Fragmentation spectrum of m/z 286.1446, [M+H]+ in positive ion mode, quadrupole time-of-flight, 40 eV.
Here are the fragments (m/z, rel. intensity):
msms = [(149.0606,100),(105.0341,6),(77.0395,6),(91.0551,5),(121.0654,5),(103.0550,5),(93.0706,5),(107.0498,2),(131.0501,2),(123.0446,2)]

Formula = C17H19NO3
Groups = alcohol; secondary amine; benzene ring
Smiles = O1CCOc2c(CNCc3cccc(CO)c3)cccc21
Name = [3-({[(2,3-dihydro-1,4-benzodioxin-5-yl)methyl]amino}methyl)phenyl]methanol
